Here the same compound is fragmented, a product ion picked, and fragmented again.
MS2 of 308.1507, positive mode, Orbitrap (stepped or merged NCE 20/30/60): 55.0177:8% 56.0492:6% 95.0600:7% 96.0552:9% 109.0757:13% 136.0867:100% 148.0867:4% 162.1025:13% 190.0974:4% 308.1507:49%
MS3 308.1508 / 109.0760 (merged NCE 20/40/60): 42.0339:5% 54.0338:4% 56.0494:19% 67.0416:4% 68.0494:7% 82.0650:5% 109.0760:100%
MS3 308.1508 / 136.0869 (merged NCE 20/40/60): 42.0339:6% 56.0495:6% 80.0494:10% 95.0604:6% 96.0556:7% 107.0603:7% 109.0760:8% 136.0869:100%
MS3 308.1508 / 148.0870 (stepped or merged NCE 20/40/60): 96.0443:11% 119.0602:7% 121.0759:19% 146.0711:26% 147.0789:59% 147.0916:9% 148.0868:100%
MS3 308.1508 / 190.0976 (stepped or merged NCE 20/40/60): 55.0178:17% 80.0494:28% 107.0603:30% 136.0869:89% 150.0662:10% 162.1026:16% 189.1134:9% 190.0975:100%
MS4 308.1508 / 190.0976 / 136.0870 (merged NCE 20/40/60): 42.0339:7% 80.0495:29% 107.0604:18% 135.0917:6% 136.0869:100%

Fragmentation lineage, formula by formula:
C17H18N5O+, minus C11H9N3O gives C6H9N2+
C17H18N5O+, minus C10H8N2O gives C7H10N3+
C17H18N5O+, minus C9H8N2O gives C8H10N3+
1. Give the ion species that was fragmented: [M+H]+
2. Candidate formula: C17H17N5O
3. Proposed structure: Cc1cnc(C)c(N2CC(c3nc(-c4ccccc4)no3)C2)n1
